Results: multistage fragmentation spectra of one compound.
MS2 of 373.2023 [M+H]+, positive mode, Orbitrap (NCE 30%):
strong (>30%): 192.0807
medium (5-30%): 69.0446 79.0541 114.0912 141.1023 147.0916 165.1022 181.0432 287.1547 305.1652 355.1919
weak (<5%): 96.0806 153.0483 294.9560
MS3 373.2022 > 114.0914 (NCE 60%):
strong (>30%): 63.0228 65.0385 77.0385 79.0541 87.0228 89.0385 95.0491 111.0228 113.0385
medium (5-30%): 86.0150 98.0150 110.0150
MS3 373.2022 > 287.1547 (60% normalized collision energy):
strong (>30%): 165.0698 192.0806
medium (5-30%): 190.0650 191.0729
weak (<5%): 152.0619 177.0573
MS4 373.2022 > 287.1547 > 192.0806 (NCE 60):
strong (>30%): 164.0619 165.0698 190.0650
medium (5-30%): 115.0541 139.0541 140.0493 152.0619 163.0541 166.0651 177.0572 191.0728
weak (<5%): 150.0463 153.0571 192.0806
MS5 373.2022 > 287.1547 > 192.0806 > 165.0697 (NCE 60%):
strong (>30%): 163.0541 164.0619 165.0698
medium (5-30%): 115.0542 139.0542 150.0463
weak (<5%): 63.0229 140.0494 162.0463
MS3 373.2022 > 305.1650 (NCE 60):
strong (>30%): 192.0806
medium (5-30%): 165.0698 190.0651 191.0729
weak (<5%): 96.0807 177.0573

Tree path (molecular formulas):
C23H25N4O+ -(C17H13N3)-> C6H12NO+
C23H25N4O+ -(C3H6N2O)-> C20H19N2+ -(C6H9N)-> C14H10N+ -(CHN)-> C13H9+
C23H25N4O+ -(C3H4N2)-> C20H21N2O+
Formula: C23H24N4O
Smiles: N#Cc1ccccc1-c1ccc(CNC2CC(Cn3cccn3)CC2O)cc1
